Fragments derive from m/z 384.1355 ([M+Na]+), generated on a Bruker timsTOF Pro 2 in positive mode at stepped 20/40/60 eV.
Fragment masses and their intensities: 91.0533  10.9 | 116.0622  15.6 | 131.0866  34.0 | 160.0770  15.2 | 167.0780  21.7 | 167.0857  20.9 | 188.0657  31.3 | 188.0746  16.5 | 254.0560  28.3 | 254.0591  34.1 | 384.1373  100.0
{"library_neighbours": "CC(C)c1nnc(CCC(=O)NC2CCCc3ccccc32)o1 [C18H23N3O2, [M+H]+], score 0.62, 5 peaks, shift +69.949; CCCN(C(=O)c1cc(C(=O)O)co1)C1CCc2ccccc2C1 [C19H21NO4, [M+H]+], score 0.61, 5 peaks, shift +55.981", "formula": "C18H23N3O3S", "diagnostic_ions": "91.0533 = benzyl/tropylium", "rdbe": "9", "smiles": "Cc1ccc2c(c1)CCC2NS(=O)(=O)c1cnn(C2CCOCC2)c1"}
